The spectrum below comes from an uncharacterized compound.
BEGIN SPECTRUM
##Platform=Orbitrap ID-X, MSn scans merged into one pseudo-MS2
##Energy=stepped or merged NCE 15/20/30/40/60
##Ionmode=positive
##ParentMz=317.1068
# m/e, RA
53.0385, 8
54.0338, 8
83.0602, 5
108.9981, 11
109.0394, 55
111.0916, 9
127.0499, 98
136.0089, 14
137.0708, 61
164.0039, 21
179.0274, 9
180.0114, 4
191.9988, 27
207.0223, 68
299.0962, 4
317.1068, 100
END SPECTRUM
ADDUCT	[M+H]+
PRECURSOR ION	C15H17N4O2S+
FRAGMENTS	207.0223 C9H7N2O2S+; 191.9988 C8H4N2O2S+; 164.0039 C7H4N2OS+; 137.0708 C7H9N2O+; 109.0394 C5H5N2O+
FORMULA	C15H16N4O2S
SMILES	s1c(NC(=O)c2cc(C)nn2CC)nc2ccc(OC)cc12
